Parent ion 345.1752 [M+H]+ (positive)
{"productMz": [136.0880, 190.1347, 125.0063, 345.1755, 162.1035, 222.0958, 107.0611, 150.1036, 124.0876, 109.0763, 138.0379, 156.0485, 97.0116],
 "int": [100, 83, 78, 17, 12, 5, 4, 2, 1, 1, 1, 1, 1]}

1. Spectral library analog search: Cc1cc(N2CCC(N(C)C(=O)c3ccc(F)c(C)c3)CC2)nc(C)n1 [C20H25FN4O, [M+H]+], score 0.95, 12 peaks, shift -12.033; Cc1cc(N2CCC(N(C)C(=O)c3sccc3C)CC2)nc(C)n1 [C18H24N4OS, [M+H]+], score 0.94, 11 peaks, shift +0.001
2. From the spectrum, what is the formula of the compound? C18H24N4OS
3. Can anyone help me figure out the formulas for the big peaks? 222.0958 C12H16NOS+, 190.1347 C11H16N3+, 162.1035 C9H12N3+, 136.0880 C7H10N3+, 125.0063 C6H5OS+
4. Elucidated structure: Cc1cc(N2CCC(N(C)C(=O)c3ccc(C)s3)CC2)nc(C)n1
5. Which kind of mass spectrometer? Bruker timsTOF Pro 2
6. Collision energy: 40 eV
7. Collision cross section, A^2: 189.3
